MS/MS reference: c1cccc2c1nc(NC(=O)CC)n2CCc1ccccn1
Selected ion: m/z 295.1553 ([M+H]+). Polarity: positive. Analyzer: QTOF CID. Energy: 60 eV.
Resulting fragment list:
#;mass;I(rel);annotation
1;77.040;3;C6H5+
2;78.035;28;C5H4N+
3;92.051;2;C6H6N+
4;106.066;100;C7H8N+
5;134.072;17;C7H8N3+
Collision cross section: 167.2
